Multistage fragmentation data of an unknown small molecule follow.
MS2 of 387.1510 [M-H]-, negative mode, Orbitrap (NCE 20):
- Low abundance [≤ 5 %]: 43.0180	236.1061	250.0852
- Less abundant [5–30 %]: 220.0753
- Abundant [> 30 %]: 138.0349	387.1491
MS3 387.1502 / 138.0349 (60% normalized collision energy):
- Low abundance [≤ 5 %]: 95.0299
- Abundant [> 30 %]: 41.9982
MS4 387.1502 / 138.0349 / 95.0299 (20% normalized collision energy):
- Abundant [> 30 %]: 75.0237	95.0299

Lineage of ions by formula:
C24H20FN2O2-, minus C14H16FNO2 gives C10H4N-
Formula	C24H21FN2O2
Smiles	COc1ccc(C(CNC(=O)c2ccc(F)cc2)c2c[nH]c3ccccc23)cc1
